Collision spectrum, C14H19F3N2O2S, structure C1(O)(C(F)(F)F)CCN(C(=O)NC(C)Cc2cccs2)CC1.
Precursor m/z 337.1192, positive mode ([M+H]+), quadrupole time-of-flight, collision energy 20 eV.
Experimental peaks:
mass | Relative intensity % | assignment
----- | ----- | -----
97.011 | 2 | C5H5S+
125.042 | 28 | C7H9S+
170.079 | 12 | C6H11F3NO+
196.059 | 94 | 
213.085 | 27 | 
239.101 | 100 | 
337.119 | 46 | C14H20F3N2O2S+
Collision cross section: 169.6
